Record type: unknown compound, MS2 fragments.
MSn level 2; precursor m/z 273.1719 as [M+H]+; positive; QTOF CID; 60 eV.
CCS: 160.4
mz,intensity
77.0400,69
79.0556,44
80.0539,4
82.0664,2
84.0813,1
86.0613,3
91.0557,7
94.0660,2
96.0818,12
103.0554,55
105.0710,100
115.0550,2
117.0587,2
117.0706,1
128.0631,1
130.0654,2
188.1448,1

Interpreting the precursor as [M+H]+ gives M = 273.1719 - 1.0073, i.e. 272.1646 Da.
Within 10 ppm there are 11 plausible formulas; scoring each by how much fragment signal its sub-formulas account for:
C12H21FN4O2 -0.8 ppm, 79%
C13H25N2O2P -2.7 ppm, 79%
C15H20N4O +3.4 ppm, 99%
C8H17FN10 +9.0 ppm, 99%
C12H24N4OS -9.0 ppm, 79%
Fragment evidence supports C15H20N4O and C8H17FN10 equally; accepted formula C15H20N4O at +3.4 ppm with RDBE 8.
Product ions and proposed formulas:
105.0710 C8H9+, loss of C7H12N4O
103.0554 C8H7+, loss of C7H14N4O
96.0818 C6H10N+, loss of C9H11N3O
79.0556 C6H7+, loss of C9H14N4O
77.0400 C6H5+, loss of C9H16N4O; phenyl
The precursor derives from 1-(2-phenylethyl)-3-[(1H-1,2,3-triazol-1-yl)methyl]pyrrolidin-3-ol (C15H20N4O), SMILES OC1(Cn2ccnn2)CCN(CCc2ccccc2)C1.
